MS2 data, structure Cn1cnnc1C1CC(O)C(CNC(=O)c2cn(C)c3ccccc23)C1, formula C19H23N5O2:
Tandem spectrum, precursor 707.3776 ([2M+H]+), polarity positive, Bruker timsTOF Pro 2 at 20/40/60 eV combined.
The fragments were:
**s (>30%)** 158.061, 354.193
**w (<5%)** 223.119, 336.184
CCS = 251.5
